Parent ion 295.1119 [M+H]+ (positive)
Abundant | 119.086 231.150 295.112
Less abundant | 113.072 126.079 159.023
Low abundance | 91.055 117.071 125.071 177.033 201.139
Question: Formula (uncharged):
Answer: C14H18N2O3S
Question: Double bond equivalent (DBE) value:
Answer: 7
Question: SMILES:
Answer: Cc1ccc(CCS(=O)(=O)c2ncc(CO)n2C)cc1
Question: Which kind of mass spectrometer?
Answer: Bruker timsTOF Pro 2
Question: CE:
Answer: 20 eV
Question: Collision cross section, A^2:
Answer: 160.3
